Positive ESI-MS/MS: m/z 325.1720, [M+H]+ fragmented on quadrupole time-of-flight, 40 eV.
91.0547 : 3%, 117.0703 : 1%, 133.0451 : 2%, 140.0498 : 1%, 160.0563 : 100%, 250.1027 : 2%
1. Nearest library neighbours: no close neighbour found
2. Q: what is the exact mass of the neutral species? 324.1638
3. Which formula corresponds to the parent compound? C20H21FN2O
4. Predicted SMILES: CN(Cc1cc(F)cc2cccnc12)CC(O)Cc1ccccc1
